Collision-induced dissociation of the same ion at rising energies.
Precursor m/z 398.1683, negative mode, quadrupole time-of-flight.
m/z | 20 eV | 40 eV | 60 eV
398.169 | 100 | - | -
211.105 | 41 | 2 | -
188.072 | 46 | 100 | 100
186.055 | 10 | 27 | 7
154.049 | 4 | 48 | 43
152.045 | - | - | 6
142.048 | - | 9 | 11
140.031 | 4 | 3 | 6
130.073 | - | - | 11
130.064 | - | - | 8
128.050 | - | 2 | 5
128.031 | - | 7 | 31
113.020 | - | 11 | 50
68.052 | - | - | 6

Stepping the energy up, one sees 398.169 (C22H22F2N3O2-) lose its lead to 188.072 (C11H10NO2-).
Question: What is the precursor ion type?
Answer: [M-H]-
Question: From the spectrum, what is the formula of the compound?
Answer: C22H23F2N3O2
Question: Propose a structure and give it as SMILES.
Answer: CN1CC(C(=O)N2CCCN(c3ccc(F)c(F)c3)CC2)c2ccccc2C1=O
Question: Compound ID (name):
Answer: 4-[4-(3,4-difluorophenyl)-1,4-diazepane-1-carbonyl]-2-methyl-1,2,3,4-tetrahydroisoquinolin-1-one
